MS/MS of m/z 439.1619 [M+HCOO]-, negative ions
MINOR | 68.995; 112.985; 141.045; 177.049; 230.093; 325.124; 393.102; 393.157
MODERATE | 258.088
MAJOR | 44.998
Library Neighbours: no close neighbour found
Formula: C21H22N4O4
Fragments: 258.088 C13H12N3O3-; 230.093 C12H12N3O2-
Smiles: c1c(CNC(=O)C2CC(=O)N(c3cccc(OC)c3)C2)nn(C)c1-c1ccco1
Instrument: Orbitrap ID-X
Collision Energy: stepped or merged NCE 15/20/60
